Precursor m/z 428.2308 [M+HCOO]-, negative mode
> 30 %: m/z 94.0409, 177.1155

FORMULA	C21H29N5O2
FRAGMENTS	177.1155 C9H13N4-, 94.0409 C4H4N3-
SMILES	COc1ccc(CCC(C)NC(=O)N2CCC(Nc3cccnn3)CC2)cc1
NAME	N-[4-(4-methoxyphenyl)butan-2-yl]-4-[(pyridazin-3-yl)amino]piperidine-1-carboxamide
INSTRUMENT	Bruker timsTOF Pro 2
COLLISION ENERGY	60 eV
CCS	207.9
